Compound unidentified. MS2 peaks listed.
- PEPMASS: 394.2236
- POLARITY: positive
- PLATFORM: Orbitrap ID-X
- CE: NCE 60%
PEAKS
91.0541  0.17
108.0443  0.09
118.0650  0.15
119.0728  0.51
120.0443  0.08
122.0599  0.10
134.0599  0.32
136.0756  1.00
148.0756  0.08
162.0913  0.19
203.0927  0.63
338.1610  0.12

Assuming [M+H]+, subtracting the adduct gives 394.2236 - 1.0073 = 393.2163 Da for the neutral.
Mass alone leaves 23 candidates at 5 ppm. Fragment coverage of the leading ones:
C22H27N5O2 -0.4 ppm, 100%
C13H29FN9O2P -0.7 ppm, 100%
C19H28FN5O3 -3.3 ppm, 97%
Tied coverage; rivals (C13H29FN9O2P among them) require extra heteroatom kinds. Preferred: C22H27N5O2, -0.4 ppm, RDBE 12.
Fragment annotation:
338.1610 C18H20N5O2+, loss of C4H8
203.0927 C10H11N4O+, loss of C12H17NO
162.0913 C10H12NO+, loss of C12H16N4O
136.0756 C8H10NO+, loss of C14H18N4O
134.0599 C8H8NO+, loss of C14H20N4O
122.0599 C7H8NO+, loss of C15H20N4O
119.0728 C8H9N+, loss of C14H19N4O2
118.0650 C8H8N+, loss of C14H20N4O2
108.0443 C6H6NO+, loss of C16H22N4O
We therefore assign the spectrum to CCC(C)n1ncn(-c2ccc(N3CCN(c4ccc(O)cc4)CC3)cc2)c1=O, a compound of formula C22H27N5O2.
